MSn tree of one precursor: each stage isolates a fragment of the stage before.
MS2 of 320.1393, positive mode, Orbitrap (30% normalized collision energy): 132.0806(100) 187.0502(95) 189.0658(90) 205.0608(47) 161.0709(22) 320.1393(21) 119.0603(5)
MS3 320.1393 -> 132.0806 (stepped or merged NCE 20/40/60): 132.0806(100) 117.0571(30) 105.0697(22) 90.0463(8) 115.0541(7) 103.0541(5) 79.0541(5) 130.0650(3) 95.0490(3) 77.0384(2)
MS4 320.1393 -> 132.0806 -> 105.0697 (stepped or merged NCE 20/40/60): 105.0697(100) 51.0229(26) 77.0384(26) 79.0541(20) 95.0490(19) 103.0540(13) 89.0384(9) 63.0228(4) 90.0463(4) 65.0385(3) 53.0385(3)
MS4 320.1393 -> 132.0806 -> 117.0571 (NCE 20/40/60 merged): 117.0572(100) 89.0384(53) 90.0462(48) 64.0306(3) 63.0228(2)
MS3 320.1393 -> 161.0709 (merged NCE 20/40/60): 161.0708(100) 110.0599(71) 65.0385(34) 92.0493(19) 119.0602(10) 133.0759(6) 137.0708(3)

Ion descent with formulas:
C19H18N3O2+ -(C10H8N2O2)-> C9H10N+ -(CHN)-> C8H9+
C19H18N3O2+ -(C10H8N2O2)-> C9H10N+ -(CH3)-> C8H7N+
C19H18N3O2+ -(C10H9NO)-> C9H9N2O+
{"adduct": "[M+H]+", "formula": "C19H17N3O2", "smiles": "Cc1ccc2ncc(C(=O)N3CCc4ccccc4C3)c(=O)n2c1"}
